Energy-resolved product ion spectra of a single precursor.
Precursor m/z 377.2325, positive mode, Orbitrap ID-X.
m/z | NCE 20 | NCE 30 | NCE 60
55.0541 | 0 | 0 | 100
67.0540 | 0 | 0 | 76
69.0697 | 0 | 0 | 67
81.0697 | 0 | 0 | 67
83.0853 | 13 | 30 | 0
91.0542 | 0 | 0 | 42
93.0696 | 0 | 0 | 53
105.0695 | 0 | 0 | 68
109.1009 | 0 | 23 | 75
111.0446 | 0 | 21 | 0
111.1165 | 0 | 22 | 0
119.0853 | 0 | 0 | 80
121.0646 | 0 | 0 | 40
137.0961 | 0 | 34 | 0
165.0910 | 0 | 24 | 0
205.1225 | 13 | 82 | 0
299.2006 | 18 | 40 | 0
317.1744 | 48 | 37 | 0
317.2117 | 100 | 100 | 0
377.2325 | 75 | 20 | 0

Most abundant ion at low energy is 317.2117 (C20H29O3+); at high energy it is 55.0541 (C4H7+).
1. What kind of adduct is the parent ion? [M+H]+
2. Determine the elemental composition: C22H32O5
3. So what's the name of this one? 16-Acetoxy-6-oxo-7,13-labdadien-15-oic acid
4. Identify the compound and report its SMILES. CC(=O)OCC(=CC(=O)O)CCC1C(C)=CC(=O)C2C(C)(C)CCCC12C
